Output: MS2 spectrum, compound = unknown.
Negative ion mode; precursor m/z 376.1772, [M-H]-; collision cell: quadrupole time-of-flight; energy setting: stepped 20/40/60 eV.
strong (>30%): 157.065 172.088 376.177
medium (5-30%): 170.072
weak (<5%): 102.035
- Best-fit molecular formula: C21H23N5O2
- Connectivity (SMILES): CC(=O)N(C)Cc1cccc(NC(=O)Cc2nnc(-c3ccccc3)n2C)c1
- What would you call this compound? N-methyl-N-({3-[2-(4-methyl-5-phenyl-4H-1,2,4-triazol-3-yl)acetamido]phenyl}methyl)acetamide
